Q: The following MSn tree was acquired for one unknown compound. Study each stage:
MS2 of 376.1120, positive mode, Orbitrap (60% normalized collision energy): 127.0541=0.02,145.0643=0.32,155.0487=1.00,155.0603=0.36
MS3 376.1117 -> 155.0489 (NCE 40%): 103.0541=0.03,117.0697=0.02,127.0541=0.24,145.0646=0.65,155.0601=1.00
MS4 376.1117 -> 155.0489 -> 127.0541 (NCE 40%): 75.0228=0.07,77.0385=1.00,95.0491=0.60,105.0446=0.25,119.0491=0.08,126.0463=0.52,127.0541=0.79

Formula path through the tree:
C21H18N3O2S+ -(C10H11N3OS)-> C11H7O+ -(CO)-> C10H7+
adduct: [M+H]+
formula: C21H17N3O2S
smiles: O=C(NCCNC(=O)c1cccc2ccccc12)c1nc2ccccc2s1
